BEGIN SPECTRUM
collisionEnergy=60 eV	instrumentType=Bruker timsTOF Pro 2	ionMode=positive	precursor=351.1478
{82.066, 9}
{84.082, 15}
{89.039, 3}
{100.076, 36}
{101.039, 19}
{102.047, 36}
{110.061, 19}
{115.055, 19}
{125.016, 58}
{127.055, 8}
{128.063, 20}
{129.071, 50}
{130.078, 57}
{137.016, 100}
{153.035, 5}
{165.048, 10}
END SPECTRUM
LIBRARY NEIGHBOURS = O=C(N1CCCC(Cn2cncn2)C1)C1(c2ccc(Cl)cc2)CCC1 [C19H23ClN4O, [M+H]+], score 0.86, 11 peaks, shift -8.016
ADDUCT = [M+H]+
CANDIDATE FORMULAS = C18H23ClN2O3 (+2.3 ppm), C17H23N2O4P (+2.8 ppm), C16H27FO3S2 (+5.6 ppm); 74 CHNOPSFCl formulas within 10 ppm
FORMULA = C18H23ClN2O3
DIAGNOSTIC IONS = 125.016 = chlorobenzyl; 84.082 = tetrahydropyridinium (piperidine type)
SMILES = CC(=O)N1CCCC(O)(C(=O)NCC2(c3ccc(Cl)cc3)CC2)C1
